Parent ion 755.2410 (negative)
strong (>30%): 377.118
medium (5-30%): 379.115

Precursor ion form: [2M-H]-. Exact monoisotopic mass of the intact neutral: 378.1247. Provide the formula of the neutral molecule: C21H19ClN4O. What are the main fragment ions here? 377.118 C21H18ClN4O-. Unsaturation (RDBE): 14. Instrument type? Bruker timsTOF Pro 2. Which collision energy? 20 eV. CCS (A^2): 272.5.
